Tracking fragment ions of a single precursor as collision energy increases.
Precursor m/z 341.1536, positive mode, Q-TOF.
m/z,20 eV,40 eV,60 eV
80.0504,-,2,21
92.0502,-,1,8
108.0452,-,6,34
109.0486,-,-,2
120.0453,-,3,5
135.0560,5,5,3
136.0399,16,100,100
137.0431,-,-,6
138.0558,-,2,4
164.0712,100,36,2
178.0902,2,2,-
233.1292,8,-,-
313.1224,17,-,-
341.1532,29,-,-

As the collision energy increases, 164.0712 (C9H10NO2+) gives way to 136.0399 (C7H6NO2+) as the dominant ion.
ADDUCT: [M+H]+
FRAGMENTS: 313.1224 C14H21N2O4S+, 164.0712 C9H10NO2+, 136.0399 C7H6NO2+, 108.0452 C6H6NO+, 80.0504 C5H6N+
FORMULA: C16H24N2O4S
SMILES: CCOc1nc(C)ccc1C(=O)NC1CCCCC1S(C)(=O)=O
